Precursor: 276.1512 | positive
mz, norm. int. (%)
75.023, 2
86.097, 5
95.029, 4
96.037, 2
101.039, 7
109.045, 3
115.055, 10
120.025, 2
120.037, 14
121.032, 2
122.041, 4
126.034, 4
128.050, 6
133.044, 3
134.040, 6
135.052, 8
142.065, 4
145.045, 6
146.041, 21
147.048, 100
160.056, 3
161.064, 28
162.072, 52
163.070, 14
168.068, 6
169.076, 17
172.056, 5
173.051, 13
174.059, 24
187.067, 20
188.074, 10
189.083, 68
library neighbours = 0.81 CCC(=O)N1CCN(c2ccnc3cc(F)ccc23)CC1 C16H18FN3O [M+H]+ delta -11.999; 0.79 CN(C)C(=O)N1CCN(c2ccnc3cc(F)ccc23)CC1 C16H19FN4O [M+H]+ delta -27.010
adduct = [M+H]+
formula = C15H18FN3O
precursor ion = C15H19FN3O+
fragments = 189.083 C11H10FN2+, 174.059 C10H7FN2+, 147.048 C9H6FN+
smiles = CCN(C)C(=O)C(C)Nc1ccnc2cc(F)ccc12
name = N-ethyl-2-[(7-fluoroquinolin-4-yl)amino]-N-methylpropanamide
instrument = Bruker timsTOF Pro 2
collision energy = 60 eV
ccs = 164.8
